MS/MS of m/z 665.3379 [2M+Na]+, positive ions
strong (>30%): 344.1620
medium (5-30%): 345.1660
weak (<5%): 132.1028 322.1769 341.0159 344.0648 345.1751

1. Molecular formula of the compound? C18H24FNO3
2. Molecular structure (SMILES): O=C(CCc1ccc(F)cc1)N1CCOCC1C1CCCC1O
3. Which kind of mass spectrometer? Bruker timsTOF Pro 2
4. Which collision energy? 40 eV
5. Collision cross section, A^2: 239.2
